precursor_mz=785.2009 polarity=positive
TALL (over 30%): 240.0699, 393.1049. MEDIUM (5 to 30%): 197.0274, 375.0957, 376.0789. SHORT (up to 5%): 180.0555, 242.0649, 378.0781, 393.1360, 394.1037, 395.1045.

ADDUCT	[2M+H]+
NEUTRAL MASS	392.0961
FORMULA	C19H21ClN2O3S
FRAGMENTS	240.0699 C11H14NO3S+; 197.0274 C9H9O3S+
SMILES	Cc1ccc(S(C)(=O)=O)cc1C(=O)N1CCNCC1c1cccc(Cl)c1
NAME	2-(3-chlorophenyl)-1-(5-methanesulfonyl-2-methylbenzoyl)piperazine
INSTRUMENT	Bruker timsTOF Pro 2
COLLISION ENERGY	stepped 20/40/60 eV
CCS	270.0
